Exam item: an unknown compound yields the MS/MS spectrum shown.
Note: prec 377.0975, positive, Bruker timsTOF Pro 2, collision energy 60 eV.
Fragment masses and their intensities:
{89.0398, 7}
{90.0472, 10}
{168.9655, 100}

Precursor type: [M+H]+. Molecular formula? C17H21BrN4O. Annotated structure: Cc1nn(Cc2cccc(Br)c2)c(C)c1C(=O)N1CCNCC1.
